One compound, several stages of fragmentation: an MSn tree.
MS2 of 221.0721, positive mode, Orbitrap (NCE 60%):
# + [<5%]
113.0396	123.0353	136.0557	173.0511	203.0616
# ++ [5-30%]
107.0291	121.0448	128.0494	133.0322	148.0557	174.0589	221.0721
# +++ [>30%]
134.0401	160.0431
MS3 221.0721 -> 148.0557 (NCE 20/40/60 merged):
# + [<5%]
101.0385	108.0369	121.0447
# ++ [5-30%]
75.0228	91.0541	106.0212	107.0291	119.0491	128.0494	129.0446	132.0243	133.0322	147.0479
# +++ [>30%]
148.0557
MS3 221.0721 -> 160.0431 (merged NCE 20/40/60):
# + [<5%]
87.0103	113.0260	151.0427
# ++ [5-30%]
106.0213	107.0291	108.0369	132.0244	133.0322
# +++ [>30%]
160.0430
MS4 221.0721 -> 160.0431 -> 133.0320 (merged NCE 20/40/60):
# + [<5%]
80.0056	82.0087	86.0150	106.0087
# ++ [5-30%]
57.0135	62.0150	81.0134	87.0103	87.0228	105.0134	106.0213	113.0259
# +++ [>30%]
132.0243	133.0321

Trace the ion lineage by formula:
C11H10FN2O2+ -(C2H5O2)-> C9H5FN2+ -(CHN)-> C8H4FN+
Question: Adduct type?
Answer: [M+H]+
Question: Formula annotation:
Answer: C11H9FN2O2
Question: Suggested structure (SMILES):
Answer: Cc1cc(C(=O)O)nn1-c1ccc(F)cc1
